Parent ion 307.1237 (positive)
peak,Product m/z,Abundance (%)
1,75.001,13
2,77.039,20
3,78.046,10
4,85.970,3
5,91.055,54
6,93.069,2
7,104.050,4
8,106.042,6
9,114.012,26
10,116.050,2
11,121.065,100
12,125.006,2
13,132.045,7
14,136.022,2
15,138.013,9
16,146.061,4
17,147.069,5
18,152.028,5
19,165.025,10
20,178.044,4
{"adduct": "[M+H]+", "neutral_mass": "306.1150", "formula": "C14H18N4O2S", "rdbe": "8", "smiles": "n1nc(Cc2cccc(OC)c2)sc1NC(=O)NC(C)C", "name": "1-{5-[(3-methoxyphenyl)methyl]-1,3,4-thiadiazol-2-yl}-3-(propan-2-yl)urea", "instrument": "Bruker timsTOF Pro 2", "collision_energy": "60 eV"}
